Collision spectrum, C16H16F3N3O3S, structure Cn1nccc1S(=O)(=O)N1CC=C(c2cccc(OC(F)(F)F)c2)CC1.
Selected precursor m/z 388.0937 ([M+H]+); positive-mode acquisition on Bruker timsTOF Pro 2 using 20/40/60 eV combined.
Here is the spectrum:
81.045 / 17
82.053 / 31 C4H6N2+
83.061 / 11 C4H7N2+
145.007 / 4 C4H5N2O2S+
146.015 / 3
147.023 / 13
174.033 / 100 C5H8N3O2S+
388.094 / 84 C16H17F3N3O3S+
Collision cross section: 184.1
